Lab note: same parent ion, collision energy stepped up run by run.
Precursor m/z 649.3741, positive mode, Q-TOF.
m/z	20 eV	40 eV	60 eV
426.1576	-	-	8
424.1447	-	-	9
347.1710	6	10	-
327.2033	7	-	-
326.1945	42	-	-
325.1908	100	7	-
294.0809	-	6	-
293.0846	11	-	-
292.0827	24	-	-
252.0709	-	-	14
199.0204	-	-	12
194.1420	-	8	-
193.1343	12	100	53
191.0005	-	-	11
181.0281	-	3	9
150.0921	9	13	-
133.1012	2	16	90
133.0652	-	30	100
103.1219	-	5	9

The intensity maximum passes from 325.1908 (C20H25N2O2+) at low energy to 133.0652 (C9H9O+) at high energy.
1. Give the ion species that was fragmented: [2M+H]+
2. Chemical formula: C20H24N2O2
3. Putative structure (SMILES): Cc1ccc(CCNC(=O)NC2c3ccccc3CC2O)c(C)c1
